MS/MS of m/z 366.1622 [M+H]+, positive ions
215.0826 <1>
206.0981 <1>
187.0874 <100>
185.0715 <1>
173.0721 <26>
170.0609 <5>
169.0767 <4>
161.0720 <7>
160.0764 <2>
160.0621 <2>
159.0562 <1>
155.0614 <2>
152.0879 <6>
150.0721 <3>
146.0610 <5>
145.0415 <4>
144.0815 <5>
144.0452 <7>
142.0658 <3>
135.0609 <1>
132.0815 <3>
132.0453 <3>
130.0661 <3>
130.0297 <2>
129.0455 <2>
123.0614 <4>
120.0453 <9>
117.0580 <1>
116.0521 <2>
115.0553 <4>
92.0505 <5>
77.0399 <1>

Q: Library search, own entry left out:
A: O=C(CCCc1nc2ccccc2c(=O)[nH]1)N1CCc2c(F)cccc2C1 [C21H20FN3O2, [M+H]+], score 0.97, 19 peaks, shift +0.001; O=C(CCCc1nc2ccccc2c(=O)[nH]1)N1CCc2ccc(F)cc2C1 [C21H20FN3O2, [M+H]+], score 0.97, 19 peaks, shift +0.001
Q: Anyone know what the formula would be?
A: C21H20FN3O2
Q: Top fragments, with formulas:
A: 152.0879 C9H11FN+, 123.0614 C8H8F+
Q: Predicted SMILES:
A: O=C(CCCc1nc2ccccc2c(=O)[nH]1)N1CCc2cc(F)ccc2C1
Q: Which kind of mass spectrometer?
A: Bruker timsTOF Pro 2
Q: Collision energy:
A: 60 eV
Q: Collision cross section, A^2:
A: 191.0
